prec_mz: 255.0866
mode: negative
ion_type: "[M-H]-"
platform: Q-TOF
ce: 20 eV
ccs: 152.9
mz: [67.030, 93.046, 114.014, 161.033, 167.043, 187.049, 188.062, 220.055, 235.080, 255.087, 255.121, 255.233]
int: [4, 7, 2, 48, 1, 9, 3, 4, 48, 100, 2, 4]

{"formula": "C11H11F3N4", "smiles": "CC(Nc1ccc(C(F)(F)F)cn1)c1cn[nH]c1"}
